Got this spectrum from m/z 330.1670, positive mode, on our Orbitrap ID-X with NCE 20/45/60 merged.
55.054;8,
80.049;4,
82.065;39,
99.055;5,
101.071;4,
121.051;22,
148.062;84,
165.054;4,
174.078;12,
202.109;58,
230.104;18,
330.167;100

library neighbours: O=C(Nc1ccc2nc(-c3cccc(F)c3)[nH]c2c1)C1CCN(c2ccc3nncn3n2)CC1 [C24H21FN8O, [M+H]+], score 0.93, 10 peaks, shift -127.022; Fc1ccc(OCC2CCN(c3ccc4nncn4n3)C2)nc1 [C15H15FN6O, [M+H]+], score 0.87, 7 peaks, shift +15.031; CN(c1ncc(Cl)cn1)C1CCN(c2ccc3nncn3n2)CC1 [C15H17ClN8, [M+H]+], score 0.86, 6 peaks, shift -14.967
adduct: [M+H]+
formula: C15H19N7O2
smiles: O=C1CN(C(=O)C2CCN(c3ccc4nncn4n3)CC2)CCN1
